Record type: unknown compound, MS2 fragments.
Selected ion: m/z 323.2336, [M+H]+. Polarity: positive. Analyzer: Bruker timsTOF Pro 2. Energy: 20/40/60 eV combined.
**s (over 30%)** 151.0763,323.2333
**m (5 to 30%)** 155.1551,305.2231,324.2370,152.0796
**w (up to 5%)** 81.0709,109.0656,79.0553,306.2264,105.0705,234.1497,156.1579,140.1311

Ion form [M+H]+; neutral M computed as 323.2336 - 1.0073 = 322.2263.
15 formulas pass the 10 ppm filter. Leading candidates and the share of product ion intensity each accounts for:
C11H30N8OS 0.0 ppm, 83%
C15H31FN2O4 -1.4 ppm, 22%
C18H30N2O3 +2.1 ppm, 87%
C13H31ClN6O +4.8 ppm, 81%
Looks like C18H30N2O3 is the answer: fragments fit, +2.1 ppm, RDBE 5.
Assign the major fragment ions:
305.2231 C18H29N2O2+, loss of water (H2O)
155.1551 C9H19N2+, loss of C9H12O3
151.0763 C9H11O2+, loss of C9H20N2O
81.0709 C6H9+, loss of C12H22N2O3
These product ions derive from Cc1oc(C(C)C)cc1C(=O)N1CCN(CC(C)(C)O)CC1C, molecular formula C18H30N2O3.
